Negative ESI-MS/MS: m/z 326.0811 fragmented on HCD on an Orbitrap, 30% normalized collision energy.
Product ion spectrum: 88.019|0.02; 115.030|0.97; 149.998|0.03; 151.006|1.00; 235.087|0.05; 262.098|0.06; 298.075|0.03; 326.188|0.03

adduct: [M-H]-
neutral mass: 327.0887
candidate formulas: C16H14ClN5O (-1.0 ppm), C13H17N3O5S (-1.6 ppm), C9H13F4N7S (-1.7 ppm); 32 CHNOPSFCl formulas within 5 ppm
formula: C16H14ClN5O
smiles: c1nnnn1-c1ccc(C(=O)Nc2cc(C)cc(C)c2)c(Cl)c1
